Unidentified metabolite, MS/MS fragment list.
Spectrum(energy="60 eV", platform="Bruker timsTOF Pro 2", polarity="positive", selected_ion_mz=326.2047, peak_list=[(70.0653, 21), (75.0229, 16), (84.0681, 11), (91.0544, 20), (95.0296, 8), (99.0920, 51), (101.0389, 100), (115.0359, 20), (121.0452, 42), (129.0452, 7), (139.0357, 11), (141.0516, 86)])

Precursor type [M+H]+; M(neutral) = 326.2047 - 1.0073 = 325.1974 Da.
Only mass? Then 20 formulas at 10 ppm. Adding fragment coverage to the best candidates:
C12H23N9O2 -0.1 ppm, 86%
C17H25F2N3O +2.6 ppm, 98%
C20H24FN3 +6.1 ppm, 70%
Fragment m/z 95.0296 (C6H4F+) is derivable from C17H25F2N3O only; C12H23N9O2 lacks the atoms for it.
C17H25F2N3O accounts for the largest share of fragment intensity and is selected (+2.6 ppm, RDBE 6).
Explaining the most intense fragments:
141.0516 C8H7F2+, loss of C9H19N3O
121.0452 C8H6F+, loss of C9H20FN3O
115.0359 C6H5F2+, loss of C11H21N3O
101.0389 C8H5+, loss of C9H21F2N3O
99.0920 C5H11N2+, loss of C12H15F2NO
91.0544 C7H7+, loss of C10H19F2N3O; benzyl/tropylium
70.0653 C4H8N+, loss of C13H18F2N2O
It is 2-{4-[1-(2,3-difluorophenyl)ethyl]piperazin-1-yl}-N-(propan-2-yl)acetamide, C17H25F2N3O; SMILES string CC(C)NC(=O)CN1CCN(C(C)c2cccc(F)c2F)CC1.
